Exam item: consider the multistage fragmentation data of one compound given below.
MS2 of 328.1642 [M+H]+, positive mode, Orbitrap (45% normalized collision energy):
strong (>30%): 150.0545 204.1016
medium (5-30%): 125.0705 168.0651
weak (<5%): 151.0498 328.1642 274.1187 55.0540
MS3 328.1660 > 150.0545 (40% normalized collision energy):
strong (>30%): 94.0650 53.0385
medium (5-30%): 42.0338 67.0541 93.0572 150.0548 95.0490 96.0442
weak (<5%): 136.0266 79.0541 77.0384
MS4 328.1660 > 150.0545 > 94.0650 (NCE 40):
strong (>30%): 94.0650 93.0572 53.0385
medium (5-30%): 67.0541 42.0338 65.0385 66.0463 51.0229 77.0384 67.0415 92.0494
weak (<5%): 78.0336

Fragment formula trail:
C18H22N3O3+ -(C10H14N2O)-> C8H8NO2+ -(C2O2)-> C6H8N+
- Deduce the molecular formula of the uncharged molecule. C18H21N3O3
- 2D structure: COc1ccc(NC(=O)c2c(C)cc(C)n(CC3CC3)c2=O)cn1
